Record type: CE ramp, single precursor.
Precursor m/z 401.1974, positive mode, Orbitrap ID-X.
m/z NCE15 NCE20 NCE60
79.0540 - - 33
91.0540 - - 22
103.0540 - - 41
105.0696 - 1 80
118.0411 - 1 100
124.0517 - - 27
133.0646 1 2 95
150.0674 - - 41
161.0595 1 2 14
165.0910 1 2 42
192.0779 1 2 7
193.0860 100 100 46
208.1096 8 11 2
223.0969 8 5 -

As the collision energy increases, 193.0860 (C11H13O3+) gives way to 118.0411 (C8H6O+) as the dominant ion.
Selected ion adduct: [M+H-H2O]+
Interpreted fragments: 208.1096 C12H16O3+; 193.0860 C11H13O3+; 165.0910 C10H13O2+; 161.0595 C10H9O2+; 150.0674 C9H10O2+; 133.0646 C9H9O+; 124.0517 C7H8O2+; 118.0411 C8H6O+
Suggest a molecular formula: C23H30O7
Can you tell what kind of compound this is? Lignans, neolignans and related compounds
NP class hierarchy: Shikimates and Phenylpropanoids; Lignans
So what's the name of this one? 2-(4-Allyl-2,6-dimethoxyphenoxy)-1-(3,4,5-trimethoxyphenyl)-1-propanol
Annotated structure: COc1cc(CC=C)cc(OC)c1OC(C)C(O)c1cc(OC)c(OC)c(OC)c1
What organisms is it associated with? Rhaphidophora decursiva
